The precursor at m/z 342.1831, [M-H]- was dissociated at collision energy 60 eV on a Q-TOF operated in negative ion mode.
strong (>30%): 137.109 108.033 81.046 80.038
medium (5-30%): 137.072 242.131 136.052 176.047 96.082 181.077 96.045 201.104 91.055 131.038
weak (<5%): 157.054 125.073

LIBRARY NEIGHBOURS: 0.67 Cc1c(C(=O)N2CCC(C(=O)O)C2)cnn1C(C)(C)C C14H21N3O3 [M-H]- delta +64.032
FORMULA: C19H25N3O3
FRAGMENTS: 242.131 C14H16N3O-, 201.104 C12H13N2O-, 176.047 C8H6N3O2-, 137.109 C8H13N2-, 108.033 C5H4N2O-, 91.055 C7H7-, 81.046 C4H5N2-, 80.038 C4H4N2-
SMILES: Cc1nn(C(C)(C)C)cc1C(=O)N(Cc1ccccc1)C(C)C(=O)O
NAME: 2-[N-benzyl-1-(1-tert-butyl-3-methyl-1H-pyrazol-4-yl)formamido]propanoic acid
